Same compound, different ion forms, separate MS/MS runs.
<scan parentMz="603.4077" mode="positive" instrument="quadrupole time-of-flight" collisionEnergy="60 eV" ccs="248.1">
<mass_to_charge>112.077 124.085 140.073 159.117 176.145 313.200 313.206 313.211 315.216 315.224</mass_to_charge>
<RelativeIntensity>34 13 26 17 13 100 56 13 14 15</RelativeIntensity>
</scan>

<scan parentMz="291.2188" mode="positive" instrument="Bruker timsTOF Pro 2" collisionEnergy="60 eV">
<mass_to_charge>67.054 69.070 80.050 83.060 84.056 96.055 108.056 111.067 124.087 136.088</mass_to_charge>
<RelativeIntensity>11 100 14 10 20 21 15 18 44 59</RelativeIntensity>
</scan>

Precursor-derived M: 290.2092 from 603.4077 as [2M+Na]+; 290.2115 from 291.2188 as [M+H]+.
From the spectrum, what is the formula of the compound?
C16H26N4O
Note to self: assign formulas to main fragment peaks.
from the [2M+Na]+ precursor, 313.200 C16H26N4NaO+, 112.077 C6H10NO+
Which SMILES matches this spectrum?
CC(C)CC1(C(=O)NCCc2nncn2C2CC2)CCC1
